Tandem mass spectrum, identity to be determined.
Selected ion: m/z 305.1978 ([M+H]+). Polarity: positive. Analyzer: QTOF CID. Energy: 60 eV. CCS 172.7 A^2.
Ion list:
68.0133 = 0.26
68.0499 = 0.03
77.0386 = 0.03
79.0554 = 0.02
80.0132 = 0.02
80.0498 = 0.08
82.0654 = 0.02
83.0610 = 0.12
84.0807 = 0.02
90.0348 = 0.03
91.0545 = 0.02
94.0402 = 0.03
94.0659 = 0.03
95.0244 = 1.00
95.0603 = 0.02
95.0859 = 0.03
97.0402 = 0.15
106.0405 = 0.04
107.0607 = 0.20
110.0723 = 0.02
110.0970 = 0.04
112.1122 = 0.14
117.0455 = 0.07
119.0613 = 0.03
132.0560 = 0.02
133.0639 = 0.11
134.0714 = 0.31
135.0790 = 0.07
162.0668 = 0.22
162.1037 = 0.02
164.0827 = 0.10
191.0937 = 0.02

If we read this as [M+H]+, the neutral should be 305.1978 - 1.0073 = 304.1905 Da.
Of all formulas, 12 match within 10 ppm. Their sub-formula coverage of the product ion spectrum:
C13H25FN4O3 -1.8 ppm, 29%
C16H24N4O2 +2.0 ppm, 100%
C11H25ClN8 +4.8 ppm, 58%
C9H21FN10O +7.0 ppm, 74%
C11H22F2N8 -9.9 ppm, 31%
Preferred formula C16H24N4O2 -- +2.0 ppm, RDBE 7, strongest fragment support.
Product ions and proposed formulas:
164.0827 C8H10N3O+, loss of C8H15NO
162.0668 C8H8N3O+, loss of C8H17NO
134.0714 C7H8N3+, loss of C9H17NO2
112.1122 C7H14N+, loss of C9H11N3O2
68.0133 C3H2NO+, loss of C13H23N3O
Explained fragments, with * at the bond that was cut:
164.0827 *C(=O)c1cnc(C2CC2)nc1N
162.0668 *C(=O)c1cnc(C2CC2)nc1N
134.0714 *c1cnc(C2CC2)nc1N
112.1122 *CC1CCCCN(*)C1
Best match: COCC1CCCCN(C(=O)c2cnc(C3CC3)nc2N)C1 [C16H24N4O2]
